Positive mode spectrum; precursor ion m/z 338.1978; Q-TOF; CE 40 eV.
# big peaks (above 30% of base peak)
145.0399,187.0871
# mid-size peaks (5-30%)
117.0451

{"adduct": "[M+H]+", "neutral_mass": "337.1903", "formula": "C19H23N5O", "fragments": "187.0871 C11H11N2O+; 145.0399 C8H5N2O+; 117.0451 C7H5N2+", "smiles": "CC(C)n1cnc2cc(C(=O)N3CCCC(c4ccn[nH]4)C3)ccc21", "name": "1-(propan-2-yl)-5-[3-(1H-pyrazol-5-yl)piperidine-1-carbonyl]-1H-1,3-benzodiazole"}
